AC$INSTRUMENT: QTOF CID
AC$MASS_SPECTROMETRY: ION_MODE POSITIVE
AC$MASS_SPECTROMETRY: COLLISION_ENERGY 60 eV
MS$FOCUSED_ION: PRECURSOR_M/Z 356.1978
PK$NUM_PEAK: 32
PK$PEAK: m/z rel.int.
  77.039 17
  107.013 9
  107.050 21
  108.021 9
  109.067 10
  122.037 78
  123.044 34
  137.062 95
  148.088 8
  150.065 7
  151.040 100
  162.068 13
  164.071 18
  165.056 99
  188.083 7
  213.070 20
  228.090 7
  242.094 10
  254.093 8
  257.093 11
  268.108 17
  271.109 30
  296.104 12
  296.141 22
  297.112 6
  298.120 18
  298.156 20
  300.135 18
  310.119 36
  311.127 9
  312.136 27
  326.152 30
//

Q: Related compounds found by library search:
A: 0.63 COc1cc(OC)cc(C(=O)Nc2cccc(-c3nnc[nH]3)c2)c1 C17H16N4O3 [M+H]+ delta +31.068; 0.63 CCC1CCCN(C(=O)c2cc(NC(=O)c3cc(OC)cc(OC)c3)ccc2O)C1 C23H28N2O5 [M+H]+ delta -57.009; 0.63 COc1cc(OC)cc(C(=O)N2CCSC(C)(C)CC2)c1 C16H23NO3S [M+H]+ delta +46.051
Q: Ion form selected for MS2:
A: [M+H]+
Q: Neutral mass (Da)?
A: 355.1896
Q: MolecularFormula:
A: C20H25N3O3
Q: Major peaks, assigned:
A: 165.056 C9H9O3+; 151.040 C8H7O3+; 137.062 C8H9O2+
Q: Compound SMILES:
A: C1CCCCN1c1ncc(NC(=O)c2cc(OC)cc(OC)c2)cc1C
